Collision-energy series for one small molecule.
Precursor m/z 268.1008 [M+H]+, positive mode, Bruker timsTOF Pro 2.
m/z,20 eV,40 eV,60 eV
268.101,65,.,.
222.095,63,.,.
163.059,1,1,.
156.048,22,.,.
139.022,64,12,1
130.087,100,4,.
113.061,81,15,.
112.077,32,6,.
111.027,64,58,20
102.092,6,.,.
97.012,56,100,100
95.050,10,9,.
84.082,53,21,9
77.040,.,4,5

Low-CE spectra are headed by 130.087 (C6H12NO2+); high-CE spectra are headed by 97.012 (C5H5S+).
{"formula": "C13H17NO3S", "smiles": "CC(NC(=O)CCc1ccsc1)(C(=O)O)C1CC1"}
